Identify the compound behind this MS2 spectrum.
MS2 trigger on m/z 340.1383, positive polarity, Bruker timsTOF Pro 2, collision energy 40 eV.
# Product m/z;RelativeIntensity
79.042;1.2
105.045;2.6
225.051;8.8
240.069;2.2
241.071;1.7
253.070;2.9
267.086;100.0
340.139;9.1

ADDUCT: [M+H]+
FORMULA: C15H16F3N5O
SMILES: CC(Nc1cc(C(F)(F)F)nc(-c2ccncc2)n1)C(=O)N(C)C
